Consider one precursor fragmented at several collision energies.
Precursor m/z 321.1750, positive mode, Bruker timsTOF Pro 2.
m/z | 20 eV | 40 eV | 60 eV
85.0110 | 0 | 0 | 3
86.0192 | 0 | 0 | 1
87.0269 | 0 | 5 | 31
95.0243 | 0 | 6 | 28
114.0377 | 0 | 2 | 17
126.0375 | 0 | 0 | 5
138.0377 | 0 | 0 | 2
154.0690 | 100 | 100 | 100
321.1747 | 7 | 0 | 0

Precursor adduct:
[M+H]+
Molecular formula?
C16H24N4OS
Putative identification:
1-tert-butyl-N-[2-(4,5-dimethyl-1,3-thiazol-2-yl)propan-2-yl]-1H-pyrazole-4-carboxamide
Annotated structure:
Cc1nc(C(C)(C)NC(=O)c2cnn(C(C)(C)C)c2)sc1C
